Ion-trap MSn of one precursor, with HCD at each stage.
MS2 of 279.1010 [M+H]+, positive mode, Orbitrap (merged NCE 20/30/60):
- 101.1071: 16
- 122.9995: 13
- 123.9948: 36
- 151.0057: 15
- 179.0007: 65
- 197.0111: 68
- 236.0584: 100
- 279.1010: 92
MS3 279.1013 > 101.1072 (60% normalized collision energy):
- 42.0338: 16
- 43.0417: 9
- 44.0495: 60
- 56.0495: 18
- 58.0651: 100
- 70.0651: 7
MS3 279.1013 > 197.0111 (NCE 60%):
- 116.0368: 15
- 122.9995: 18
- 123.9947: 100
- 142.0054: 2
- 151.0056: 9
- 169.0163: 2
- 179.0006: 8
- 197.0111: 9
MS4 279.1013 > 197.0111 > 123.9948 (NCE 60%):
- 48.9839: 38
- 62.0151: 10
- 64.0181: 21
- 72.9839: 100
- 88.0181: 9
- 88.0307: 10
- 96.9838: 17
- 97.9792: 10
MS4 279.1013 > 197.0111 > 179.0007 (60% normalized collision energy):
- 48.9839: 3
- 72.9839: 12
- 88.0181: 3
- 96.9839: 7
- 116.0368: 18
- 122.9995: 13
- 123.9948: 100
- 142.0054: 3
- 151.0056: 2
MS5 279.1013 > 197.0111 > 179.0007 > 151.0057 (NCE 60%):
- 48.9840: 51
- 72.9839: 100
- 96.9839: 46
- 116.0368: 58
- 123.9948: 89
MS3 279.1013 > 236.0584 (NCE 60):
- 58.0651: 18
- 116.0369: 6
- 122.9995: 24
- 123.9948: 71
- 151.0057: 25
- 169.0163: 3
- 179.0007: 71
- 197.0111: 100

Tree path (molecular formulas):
C13H16ClN4O+ -(C8H3ClN2O)-> C5H13N2+
C13H16ClN4O+ -(C2H5N)-> C11H11ClN3O+
formula	C13H15ClN4O
smiles	CN1CCN(C(=O)c2n[nH]c3ccc(Cl)cc23)CC1
